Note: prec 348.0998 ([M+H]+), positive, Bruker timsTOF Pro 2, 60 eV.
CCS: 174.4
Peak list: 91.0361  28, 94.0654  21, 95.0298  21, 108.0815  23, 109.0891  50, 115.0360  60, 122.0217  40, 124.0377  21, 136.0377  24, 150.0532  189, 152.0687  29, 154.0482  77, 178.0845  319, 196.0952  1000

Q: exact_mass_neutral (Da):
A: 347.0915
Q: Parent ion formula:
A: C14H17F3N3O2S+
Q: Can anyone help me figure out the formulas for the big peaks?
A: 196.0952 C8H13F3NO+; 178.0845 C8H11F3N+; 154.0482 C5H7F3NO+; 150.0532 C6H7F3N+; 122.0217 C4H3F3N+; 115.0360 C3H6F3O+; 109.0891 C7H11N+
Q: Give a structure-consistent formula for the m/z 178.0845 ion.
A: C8H11F3N+
Q: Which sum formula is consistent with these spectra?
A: C14H16F3N3O2S
Q: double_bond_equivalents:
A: 7
Q: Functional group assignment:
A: alcohol; tertiary amine; piperidine; thiophene; trifluoromethyl
Q: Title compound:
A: 1-{1-[3-(thiophen-2-yl)-1,2,4-oxadiazol-5-yl]ethyl}-3-(trifluoromethyl)piperidin-3-ol
Q: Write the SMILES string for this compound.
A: CC(c1nc(-c2cccs2)no1)N1CCCC(O)(C(F)(F)F)C1
